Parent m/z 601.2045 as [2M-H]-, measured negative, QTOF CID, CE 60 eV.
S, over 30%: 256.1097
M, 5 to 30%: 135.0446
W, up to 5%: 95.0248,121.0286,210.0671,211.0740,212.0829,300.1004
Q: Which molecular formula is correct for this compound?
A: C15H15N3O4
Q: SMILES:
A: O=C(O)c1cnc(N2CCOC(c3cccc(O)c3)C2)cn1
